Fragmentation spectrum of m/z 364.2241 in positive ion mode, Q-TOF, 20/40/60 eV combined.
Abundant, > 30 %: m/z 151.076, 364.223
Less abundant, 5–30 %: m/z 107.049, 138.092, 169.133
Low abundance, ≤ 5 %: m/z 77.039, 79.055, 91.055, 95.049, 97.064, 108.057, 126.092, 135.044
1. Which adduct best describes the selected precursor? [M+H]+
2. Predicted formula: C19H29N3O4
3. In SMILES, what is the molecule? CNC(=O)C1CCCC1NC(C)C(=O)NCc1ccc(OC)c(OC)c1
